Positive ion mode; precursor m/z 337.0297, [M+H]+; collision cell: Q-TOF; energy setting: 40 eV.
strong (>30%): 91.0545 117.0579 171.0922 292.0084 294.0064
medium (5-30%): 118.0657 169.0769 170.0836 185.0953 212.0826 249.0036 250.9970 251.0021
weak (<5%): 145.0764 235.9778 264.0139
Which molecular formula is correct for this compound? C13H13BrN4O2. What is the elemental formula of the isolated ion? C13H14BrN4O2+. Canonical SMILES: CC(Nc1cccc(Oc2ncc(Br)cn2)c1)C(N)=O. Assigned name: 2-({3-[(5-bromopyrimidin-2-yl)oxy]phenyl}amino)propanamide.
